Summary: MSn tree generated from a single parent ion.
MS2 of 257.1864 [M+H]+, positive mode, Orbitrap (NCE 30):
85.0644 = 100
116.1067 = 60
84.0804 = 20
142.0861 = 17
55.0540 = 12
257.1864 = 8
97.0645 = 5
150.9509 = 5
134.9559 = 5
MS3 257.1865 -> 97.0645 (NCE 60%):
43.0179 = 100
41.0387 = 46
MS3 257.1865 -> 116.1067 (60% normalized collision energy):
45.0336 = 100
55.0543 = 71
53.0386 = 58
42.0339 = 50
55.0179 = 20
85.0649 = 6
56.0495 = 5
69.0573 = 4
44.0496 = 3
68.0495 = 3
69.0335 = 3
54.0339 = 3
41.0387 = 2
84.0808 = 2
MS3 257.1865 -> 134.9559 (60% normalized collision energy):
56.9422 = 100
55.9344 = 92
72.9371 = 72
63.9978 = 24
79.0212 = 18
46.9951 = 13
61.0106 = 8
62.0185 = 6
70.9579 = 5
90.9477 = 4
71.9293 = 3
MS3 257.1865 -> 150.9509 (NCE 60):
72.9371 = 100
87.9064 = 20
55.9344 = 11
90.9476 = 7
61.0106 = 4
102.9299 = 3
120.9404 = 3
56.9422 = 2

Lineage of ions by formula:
C13H25N2O3+ -(C7H16N2O2)-> C6H9O+
C13H25N2O3+ -(C7H11NO2)-> C6H14NO+
{"formula": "C13H24N2O3", "smiles": "COC1CC(N(C)C(=O)NCC2CCCOC2)C1"}
